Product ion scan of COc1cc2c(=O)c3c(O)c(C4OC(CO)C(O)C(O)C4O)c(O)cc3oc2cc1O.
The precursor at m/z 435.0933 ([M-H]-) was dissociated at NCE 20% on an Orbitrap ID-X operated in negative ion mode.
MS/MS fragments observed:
Dominant (30-100%): [315.051 / 435.093]
Intermediate (5-30%): [345.061]
Minor (0-5%): [417.083]
